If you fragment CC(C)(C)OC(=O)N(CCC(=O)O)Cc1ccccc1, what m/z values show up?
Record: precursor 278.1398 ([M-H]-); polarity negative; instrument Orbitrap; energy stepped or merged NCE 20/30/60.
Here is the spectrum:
SHORT (<5%):
206.1181 [C12H16NO2-]; 57.9929
MEDIUM (5-30%):
204.0660 [C11H10NO3-]; 178.0867 [C10H12NO2-]; 160.0760 [C10H10NO-]; 102.0343 [C7H4N-]; 73.0652 [C4H9O-]; 57.0340 [C3H5O-]; 41.9980 [CNO-]
TALL (>30%):
278.1396 [C15H20NO4-]; 132.0448 [C8H6NO-]; 104.0500 [C7H6N-]
